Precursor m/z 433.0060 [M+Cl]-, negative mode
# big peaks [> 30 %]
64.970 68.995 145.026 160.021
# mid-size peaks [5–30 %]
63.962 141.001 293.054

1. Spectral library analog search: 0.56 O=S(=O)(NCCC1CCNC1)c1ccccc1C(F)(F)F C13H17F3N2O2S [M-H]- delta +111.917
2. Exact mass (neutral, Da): 398.0371
3. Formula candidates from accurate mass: C17H13F3N2O2S2 (-1.1 ppm), C20H12F2N2OS2 (+1.7 ppm), C9H13Cl2FN10OS (+2.6 ppm), C8H12F5N6O3PS (+4.2 ppm); 125 CHNOPSFCl formulas within 5 ppm
4. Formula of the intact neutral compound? C17H13F3N2O2S2
5. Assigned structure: O=S(=O)(NCc1ccnc(-c2ccsc2)c1)c1ccccc1C(F)(F)F
6. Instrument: Orbitrap ID-X
7. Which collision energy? 60% (normalized)
